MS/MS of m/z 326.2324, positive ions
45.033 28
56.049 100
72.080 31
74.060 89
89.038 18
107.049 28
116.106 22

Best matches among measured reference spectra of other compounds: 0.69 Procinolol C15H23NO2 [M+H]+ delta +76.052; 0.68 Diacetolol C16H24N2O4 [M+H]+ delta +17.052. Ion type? [M+H]+. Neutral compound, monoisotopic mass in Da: 325.2253. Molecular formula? C18H31NO4. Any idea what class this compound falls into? Benzenoids > Benzene and substituted derivatives > Benzylethers. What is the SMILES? CC(C)NCC(O)COc1ccc(COCCOC(C)C)cc1. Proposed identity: Bisoprolol. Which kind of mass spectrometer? Orbitrap ID-X. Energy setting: NCE 60%.
